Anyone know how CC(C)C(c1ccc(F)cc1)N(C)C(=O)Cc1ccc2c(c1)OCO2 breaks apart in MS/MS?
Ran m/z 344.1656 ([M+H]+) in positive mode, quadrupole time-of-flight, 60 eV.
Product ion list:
mass: 109.0460,135.0455,83.0303,123.0618,103.0555
int: 100,11,7,5,4
